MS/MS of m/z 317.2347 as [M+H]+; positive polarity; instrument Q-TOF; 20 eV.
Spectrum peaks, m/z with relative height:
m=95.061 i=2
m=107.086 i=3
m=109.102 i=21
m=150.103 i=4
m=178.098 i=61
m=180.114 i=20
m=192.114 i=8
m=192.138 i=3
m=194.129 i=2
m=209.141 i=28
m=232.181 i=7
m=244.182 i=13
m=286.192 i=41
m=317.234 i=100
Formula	C18H28N4O
Rdbe	7
Smiles	CN1C(=O)CCC(NC2CCC3(CC2)CC3)C1c1ccnn1C
